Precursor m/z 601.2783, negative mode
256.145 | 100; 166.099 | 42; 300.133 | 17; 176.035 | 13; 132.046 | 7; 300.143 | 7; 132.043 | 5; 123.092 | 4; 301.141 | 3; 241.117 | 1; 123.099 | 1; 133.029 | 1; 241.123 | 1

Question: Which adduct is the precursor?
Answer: [2M-H]-
Question: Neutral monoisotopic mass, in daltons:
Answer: 301.1426
Question: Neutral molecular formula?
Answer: C16H19N3O3
Question: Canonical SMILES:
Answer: Cc1ccc(NC(=O)c2cc(C(C)C)nn2C)cc1C(=O)O
Question: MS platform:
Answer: Bruker timsTOF Pro 2
Question: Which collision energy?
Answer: 60 eV
Question: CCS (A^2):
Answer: 249.2
